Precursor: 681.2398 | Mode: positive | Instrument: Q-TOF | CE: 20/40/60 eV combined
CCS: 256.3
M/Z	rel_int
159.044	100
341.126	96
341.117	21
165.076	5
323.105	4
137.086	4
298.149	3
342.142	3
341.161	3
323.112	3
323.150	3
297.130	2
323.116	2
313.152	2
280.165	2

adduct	[2M+H]+
formula	C17H16N4O4
precursor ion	C34H33N8O8+
fragments	159.044 C10H7O2+
groups	carboxylic acid, amide, benzene ring, furan
smiles	Cc1c(C(=O)N2Cc3nnc(C)n3CC2C(=O)O)oc2ccccc12
name	3-methyl-7-(3-methyl-1-benzofuran-2-carbonyl)-5H,6H,7H,8H-[1,2,4]triazolo[4,3-a]pyrazine-6-carboxylic acid
